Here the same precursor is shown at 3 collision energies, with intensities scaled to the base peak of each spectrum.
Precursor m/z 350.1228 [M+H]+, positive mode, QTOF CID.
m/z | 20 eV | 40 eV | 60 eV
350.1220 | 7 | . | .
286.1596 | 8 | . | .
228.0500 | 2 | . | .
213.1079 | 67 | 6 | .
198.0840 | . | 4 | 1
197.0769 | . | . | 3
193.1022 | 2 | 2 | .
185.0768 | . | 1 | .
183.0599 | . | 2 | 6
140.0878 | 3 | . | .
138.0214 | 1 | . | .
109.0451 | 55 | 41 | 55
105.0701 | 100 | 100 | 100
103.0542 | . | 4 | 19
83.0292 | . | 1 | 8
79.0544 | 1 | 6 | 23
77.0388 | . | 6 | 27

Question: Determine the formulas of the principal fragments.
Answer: 109.0451 C7H6F+, 105.0701 C8H9+, 103.0542 C8H7+, 79.0544 C6H7+, 77.0388 C6H5+
Question: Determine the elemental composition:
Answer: C18H20FNO3S
Question: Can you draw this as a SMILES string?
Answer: Cc1cccc(CS(=O)(=O)CC(=O)N(C)Cc2ccccc2F)c1
